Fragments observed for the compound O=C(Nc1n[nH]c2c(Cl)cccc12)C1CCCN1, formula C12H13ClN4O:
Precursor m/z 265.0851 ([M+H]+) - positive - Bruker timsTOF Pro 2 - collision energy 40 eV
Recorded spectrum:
- Dominant: 70.065 [C4H8N+]
- Intermediate: 133.064, 168.033 [C7H7ClN3+], 178.017 [C8H5ClN3+]
- Minor: 68.050 [C4H6N+], 105.044
